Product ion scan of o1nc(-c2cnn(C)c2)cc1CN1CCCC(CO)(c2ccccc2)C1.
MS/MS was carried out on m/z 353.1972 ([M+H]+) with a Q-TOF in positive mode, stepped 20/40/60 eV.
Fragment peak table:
mz <- c(91.0548, 98.0972, 108.0561, 129.0698, 134.0722, 162.0673, 186.1288, 204.1396, 230.1188, 256.1340, 335.1878, 353.1982)
i <- c(5, 3, 4, 2, 4, 14, 9, 46, 4, 2, 4, 100)
